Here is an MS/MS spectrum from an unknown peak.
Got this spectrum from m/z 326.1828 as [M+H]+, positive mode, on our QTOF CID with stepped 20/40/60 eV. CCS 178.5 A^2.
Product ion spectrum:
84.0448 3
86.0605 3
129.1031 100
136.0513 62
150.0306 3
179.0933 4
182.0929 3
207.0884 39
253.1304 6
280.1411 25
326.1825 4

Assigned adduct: [M+H]+. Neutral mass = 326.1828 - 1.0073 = 325.1755 Da.
25 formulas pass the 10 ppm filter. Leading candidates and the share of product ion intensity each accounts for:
C14H23N5O4 +1.6 ppm, 100%
C11H24FN5O5 -1.9 ppm, 97%
C12H20FN9O -6.0 ppm, 99%
Result: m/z 150.0306 explained (C6H4N3O2+, C14H23N5O4); not explained (C12H20FN9O).
With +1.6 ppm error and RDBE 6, C14H23N5O4 fits the fragments better than the alternatives.
Fragment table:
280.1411 C12H18N5O3+, loss of ethanol (C2H6O)
253.1304 C11H17N4O3+, loss of C3H7NO
207.0884 C9H11N4O2+, loss of C5H13NO2
136.0513 C6H6N3O+, loss of C8H18N2O3
129.1031 C6H13N2O+, loss of C8H11N3O3
Candidate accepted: CCOC(=O)c1cnn(C)c1NC(=O)CN(C)CC(=O)N(C)C, C14H23N5O4.
